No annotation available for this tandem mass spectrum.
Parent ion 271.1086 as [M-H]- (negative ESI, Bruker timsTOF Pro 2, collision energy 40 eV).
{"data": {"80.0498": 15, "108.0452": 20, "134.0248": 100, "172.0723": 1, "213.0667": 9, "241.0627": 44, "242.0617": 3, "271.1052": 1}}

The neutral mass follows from [M-H]- as 271.1086 + 1.0073 = 272.1159 Da.
27 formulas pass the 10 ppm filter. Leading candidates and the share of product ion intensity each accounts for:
C15H16N2O3 -0.8 ppm, 98%
C9H17N6O2P +3.0 ppm, 99%
C8H13FN8O2 +4.9 ppm, 99%
Fragment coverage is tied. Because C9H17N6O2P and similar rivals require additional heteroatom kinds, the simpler C15H16N2O3 is chosen (-0.8 ppm; RDBE 9).
Interpretation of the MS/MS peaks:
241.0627 C13H9N2O3-, loss of C2H6
213.0667 C12H9N2O2-, loss of C3H6O
134.0248 C7H4NO2-, loss of C8H11NO
108.0452 C6H6NO-, loss of C9H9NO2
80.0498 C5H6N-, loss of C10H9NO3
Structural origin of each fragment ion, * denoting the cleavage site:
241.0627 *Oc1cccc(NC(=O)c2ccn(C)c(=O)c2)c1
213.0667 *c1cccc(NC(=O)c2ccn(*)c(=O)c2)c1
134.0248 *C(=O)c1ccn(C)c(=O)c1
108.0452 *c1ccn(C)c(=O)c1
The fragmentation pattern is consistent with c1ccc(OCC)cc1NC(=O)c1ccn(C)c(=O)c1, formula C15H16N2O3.
